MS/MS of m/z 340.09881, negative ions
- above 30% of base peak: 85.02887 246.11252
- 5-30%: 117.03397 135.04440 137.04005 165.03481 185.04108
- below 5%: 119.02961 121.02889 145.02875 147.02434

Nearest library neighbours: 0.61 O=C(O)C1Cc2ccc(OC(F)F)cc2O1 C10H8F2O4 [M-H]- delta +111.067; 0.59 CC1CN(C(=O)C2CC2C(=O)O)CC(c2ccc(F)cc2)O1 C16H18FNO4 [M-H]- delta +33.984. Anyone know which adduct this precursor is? [M-H]-. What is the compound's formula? C16H17F2NO5. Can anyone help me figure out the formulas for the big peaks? 246.11252 C14H16NO3-, 145.02875 C9H5O2-, 135.04440 C8H7O2-, 121.02889 C7H5O2-, 117.03397 C8H5O-, 85.02887 C4H5O2-. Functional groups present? carboxylic acid, amide, benzene ring, morpholine. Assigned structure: O=C(O)C1(C(=O)N2CCOC(c3cccc(OC(F)F)c3)C2)CC1. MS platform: Orbitrap ID-X. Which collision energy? NCE 60%.
